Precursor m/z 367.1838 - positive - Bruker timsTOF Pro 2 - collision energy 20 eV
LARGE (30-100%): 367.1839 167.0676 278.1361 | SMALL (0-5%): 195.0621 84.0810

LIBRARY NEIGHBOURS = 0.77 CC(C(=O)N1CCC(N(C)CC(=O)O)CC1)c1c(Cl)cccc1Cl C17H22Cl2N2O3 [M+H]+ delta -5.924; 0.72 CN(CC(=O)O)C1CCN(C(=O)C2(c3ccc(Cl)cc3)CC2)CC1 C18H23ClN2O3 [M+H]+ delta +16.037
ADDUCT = [M+H]+
FORMULA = C19H24F2N2O3
FRAGMENTS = 278.1361 C16H18F2NO+, 167.0676 C10H9F2+
SMILES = CN(CC(=O)O)C1CCN(C(=O)C2(c3ccc(F)cc3F)CCC2)CC1
NAME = 2-({1-[1-(2,4-difluorophenyl)cyclobutanecarbonyl]piperidin-4-yl}(methyl)amino)acetic acid
